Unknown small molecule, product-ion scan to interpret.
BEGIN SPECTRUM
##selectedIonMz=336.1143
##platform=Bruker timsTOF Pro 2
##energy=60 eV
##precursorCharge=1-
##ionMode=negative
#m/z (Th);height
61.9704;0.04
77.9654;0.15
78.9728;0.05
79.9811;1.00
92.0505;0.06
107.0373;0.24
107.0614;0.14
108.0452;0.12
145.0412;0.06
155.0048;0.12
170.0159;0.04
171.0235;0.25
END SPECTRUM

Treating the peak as [M-H]- leaves a neutral of 336.1143 + 1.0073 = 337.1216 Da.
63 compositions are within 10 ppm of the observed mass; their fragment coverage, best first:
C14H19N5O3S +2.1 ppm, 100%
C12H24N3O4PS -2.8 ppm, 97%
C13H24ClN3O3S -3.3 ppm, 97%
C11H20FN5O4S -1.3 ppm, 95%
Tie-break: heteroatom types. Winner C14H19N5O3S (+2.1 ppm, RDBE 8); runner-up C12H24N3O4PS needs more element kinds.
Candidate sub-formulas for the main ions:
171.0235 C6H7N2O2S-, loss of C8H11N3O
107.0614 C6H7N2-, loss of C8H11N3O3S
92.0505 C6H6N-, loss of C8H12N4O3S
79.9811 H2NO2S-, loss of C14H16N4O
77.9654 NO2S-, loss of C14H18N4O
Candidate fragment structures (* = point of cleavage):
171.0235 *c1cc(S(N)(=O)=O)cnc1C
107.0614 *Cc1cnn(C)c1C
92.0505 *c1cnc(C)c(*)c1
79.9811 *S(N)(=O)=O
Candidate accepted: Cc1ncc(S(N)(=O)=O)cc1C(=O)N(C)Cc1cnn(C)c1C, C14H19N5O3S.
